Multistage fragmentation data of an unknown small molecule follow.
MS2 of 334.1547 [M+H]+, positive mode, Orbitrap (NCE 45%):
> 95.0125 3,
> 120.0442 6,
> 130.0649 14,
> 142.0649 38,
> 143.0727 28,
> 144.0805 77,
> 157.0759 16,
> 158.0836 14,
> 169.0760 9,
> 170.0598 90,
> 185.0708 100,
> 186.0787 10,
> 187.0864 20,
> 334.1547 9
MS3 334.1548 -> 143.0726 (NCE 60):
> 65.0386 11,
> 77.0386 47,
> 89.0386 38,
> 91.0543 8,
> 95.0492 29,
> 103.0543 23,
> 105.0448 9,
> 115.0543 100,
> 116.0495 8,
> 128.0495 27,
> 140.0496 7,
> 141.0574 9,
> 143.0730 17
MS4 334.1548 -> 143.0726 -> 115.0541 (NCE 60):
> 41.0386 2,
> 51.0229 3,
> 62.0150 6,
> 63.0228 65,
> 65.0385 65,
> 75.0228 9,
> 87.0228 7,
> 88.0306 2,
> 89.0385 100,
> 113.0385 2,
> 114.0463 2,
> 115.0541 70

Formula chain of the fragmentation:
C20H20N3O2+ -(C10H11N2O2)-> C10H9N+ -(CH2N)-> C9H7+
Provide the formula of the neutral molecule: C20H19N3O2. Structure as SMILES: CCOc1ccccc1C=NNC(=O)c1cc2ccccc2nc1C.
